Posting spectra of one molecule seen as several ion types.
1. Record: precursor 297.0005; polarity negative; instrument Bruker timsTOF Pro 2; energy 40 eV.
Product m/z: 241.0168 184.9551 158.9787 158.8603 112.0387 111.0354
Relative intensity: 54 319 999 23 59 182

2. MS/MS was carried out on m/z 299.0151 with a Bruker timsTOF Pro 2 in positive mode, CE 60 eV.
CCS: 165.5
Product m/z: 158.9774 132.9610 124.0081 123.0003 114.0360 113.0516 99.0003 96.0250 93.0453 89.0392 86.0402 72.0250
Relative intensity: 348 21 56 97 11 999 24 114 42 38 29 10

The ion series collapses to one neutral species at 298.0078 from 297.0005 as [M-H]-, 298.0078 from 299.0151 as [M+H]+.
- Which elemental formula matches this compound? C13H9Cl2FN2O
- Assign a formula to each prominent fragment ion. from the [M+H]+ precursor, 113.0516 C5H6FN2+, 96.0250 C5H3FN+
- Structural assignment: O=C(Cc1cc(Cl)ccc1Cl)Nc1ccncc1F
